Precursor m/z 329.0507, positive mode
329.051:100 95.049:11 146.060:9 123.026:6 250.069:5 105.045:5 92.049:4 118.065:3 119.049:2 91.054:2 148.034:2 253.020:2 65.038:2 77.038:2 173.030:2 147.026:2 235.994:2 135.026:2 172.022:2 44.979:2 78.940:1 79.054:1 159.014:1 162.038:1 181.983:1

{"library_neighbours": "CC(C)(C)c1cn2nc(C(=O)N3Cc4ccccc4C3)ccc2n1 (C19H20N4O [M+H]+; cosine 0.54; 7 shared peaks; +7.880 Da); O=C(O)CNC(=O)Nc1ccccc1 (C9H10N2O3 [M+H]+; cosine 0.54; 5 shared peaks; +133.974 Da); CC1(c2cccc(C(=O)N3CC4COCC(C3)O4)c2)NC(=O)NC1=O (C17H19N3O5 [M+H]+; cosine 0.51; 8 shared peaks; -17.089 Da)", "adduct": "[M+H]+", "candidate_formulas": "C17H13ClN2OS (-0.9 ppm), C12H16ClF2O4P (-2.6 ppm), C10H4F4N8O (-3.0 ppm), C20H6F2N2O (-4.3 ppm); 47 CHNOPSFCl formulas within 5 ppm", "formula": "C17H13ClN2OS", "precursor_ion": "C17H14ClN2OS+", "fragments": "123.026 C7H7S+", "diagnostic_ions": "77.038 = phenyl", "groups": "benzene ring; aryl chloride", "smiles": "Cc1ccc(Sc2cnn(-c3ccccc3)c(=O)c2Cl)cc1", "instrument": "Orbitrap ID-X", "collision_energy": "merged NCE 20/60"}
